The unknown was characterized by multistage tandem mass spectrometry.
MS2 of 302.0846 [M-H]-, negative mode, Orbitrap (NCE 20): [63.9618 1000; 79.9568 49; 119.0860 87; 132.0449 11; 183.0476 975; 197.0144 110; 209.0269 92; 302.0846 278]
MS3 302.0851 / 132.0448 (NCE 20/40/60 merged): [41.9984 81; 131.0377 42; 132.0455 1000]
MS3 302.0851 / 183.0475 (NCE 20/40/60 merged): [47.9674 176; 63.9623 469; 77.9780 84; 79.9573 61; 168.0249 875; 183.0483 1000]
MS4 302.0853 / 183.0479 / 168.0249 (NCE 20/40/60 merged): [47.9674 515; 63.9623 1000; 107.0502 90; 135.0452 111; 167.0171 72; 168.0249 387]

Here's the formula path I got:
C16H16NO3S-, minus C8H10O2S gives C8H6NO-
C16H16NO3S-, minus C7H5NO gives C9H11O2S-, minus CH3 gives C8H8O2S-
Formula: C16H17NO3S
Smiles: c1cccc(NC(=O)CS(=O)(=O)Cc2ccc(C)cc2)c1
Name: 2-[(4-methylbenzyl)sulfonyl]-N-phenylacetamide
